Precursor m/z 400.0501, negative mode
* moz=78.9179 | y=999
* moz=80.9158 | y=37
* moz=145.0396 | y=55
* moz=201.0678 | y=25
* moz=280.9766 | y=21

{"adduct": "[M+HCOO]-", "neutral_mass": "355.0532", "formula": "C14H18BrN3O3", "fragments": "145.0396 C8H5N2O-, 78.9179 Br-", "diagnostic_ions": "78.9179 = bromide", "rdbe": "7", "smiles": "CNC(=O)CC1(O)CCCN(C(=O)c2ccncc2Br)C1", "instrument": "Bruker timsTOF Pro 2", "collision_energy": "60 eV", "ccs": "188.8"}
